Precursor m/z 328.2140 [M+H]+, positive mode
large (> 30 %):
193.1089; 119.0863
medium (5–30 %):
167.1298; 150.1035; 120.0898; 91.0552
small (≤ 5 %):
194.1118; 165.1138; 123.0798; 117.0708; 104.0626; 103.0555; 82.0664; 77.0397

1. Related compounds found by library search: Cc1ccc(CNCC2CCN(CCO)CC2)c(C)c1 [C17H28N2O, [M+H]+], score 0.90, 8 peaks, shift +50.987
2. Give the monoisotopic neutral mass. 327.2059
3. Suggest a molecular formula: C18H25N5O
4. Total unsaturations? 9
5. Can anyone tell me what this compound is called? N-[(2,4-dimethylphenyl)methyl]-4-(4-methyl-4H-1,2,4-triazol-3-yl)piperidine-1-carboxamide
6. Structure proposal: Cc1ccc(CNC(=O)N2CCC(c3nncn3C)CC2)c(C)c1
7. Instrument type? Bruker timsTOF Pro 2
8. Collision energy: 40 eV
9. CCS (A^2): 177.7
